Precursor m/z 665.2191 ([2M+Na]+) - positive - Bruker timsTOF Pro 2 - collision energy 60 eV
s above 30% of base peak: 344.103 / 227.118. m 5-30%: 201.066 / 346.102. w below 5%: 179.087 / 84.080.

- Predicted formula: C15H19N3O3S
- Proposed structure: CNS(=O)(=O)CC1CCCN1C(=O)c1cc2ccccc2[nH]1
